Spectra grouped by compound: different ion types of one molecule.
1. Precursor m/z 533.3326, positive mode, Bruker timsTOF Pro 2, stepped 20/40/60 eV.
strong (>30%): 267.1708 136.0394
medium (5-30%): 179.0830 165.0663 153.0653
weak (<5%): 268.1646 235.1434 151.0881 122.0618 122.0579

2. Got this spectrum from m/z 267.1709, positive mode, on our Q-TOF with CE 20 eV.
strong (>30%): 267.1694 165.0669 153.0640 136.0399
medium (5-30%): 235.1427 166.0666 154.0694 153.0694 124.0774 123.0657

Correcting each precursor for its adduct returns 266.1627 from 533.3326 as [2M+H]+; 266.1636 from 267.1709 as [M+H]+.
- Molecular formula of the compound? C14H22N2O3
- Which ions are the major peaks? from the [2M+H]+ precursor, 267.1708 C14H23N2O3+, 179.0830 C9H11N2O2+, 165.0663 C8H9N2O2+, 136.0394 C7H6NO2+
- Putative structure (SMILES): COC(CNC(=O)c1ccn(C)c(=O)c1)C(C)(C)C
